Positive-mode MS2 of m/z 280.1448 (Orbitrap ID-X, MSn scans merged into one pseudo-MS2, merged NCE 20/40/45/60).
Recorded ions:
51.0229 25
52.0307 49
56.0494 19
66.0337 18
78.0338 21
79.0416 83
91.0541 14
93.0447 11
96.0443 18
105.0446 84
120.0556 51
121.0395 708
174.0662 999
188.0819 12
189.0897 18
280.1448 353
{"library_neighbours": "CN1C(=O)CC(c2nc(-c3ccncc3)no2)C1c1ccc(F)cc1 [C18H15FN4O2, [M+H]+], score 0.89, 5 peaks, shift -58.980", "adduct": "[M+H]+", "formula": "C17H17N3O", "fragments": "174.0662 C9H8N3O+; 121.0395 C6H5N2O+; 120.0556 C6H6N3+; 105.0446 C6H5N2+; 79.0416 C5H5N+", "smiles": "CCC(Cc1ccccc1)c1nc(-c2cccnc2)no1"}
